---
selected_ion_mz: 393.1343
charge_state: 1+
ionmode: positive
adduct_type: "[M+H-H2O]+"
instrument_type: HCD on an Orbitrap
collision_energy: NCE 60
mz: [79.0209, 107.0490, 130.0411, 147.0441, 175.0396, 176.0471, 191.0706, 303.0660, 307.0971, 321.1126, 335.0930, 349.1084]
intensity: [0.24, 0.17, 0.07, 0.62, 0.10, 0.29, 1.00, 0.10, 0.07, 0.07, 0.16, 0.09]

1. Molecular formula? C23H22O7
2. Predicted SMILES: COc1cc2c(cc1OC)C1(O)C(=O)c3ccc4c(c3OC1CO2)C1C(O4)C1(C)C
3. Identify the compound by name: Sarcolobine
